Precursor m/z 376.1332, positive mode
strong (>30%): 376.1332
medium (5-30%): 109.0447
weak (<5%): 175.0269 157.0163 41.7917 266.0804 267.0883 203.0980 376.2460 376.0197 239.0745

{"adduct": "[M+H]+", "neutral_mass": "375.1262", "formula": "C18H19ClFN5O", "fragments": "157.0163 C6H6ClN2O+; 109.0447 C7H6F+", "smiles": "N(C(=O)c1nn(CC)cc1Cl)c1c(C)nn(Cc2cccc(F)c2)c1C", "instrument": "Orbitrap ID-X", "collision_energy": "NCE 20%"}
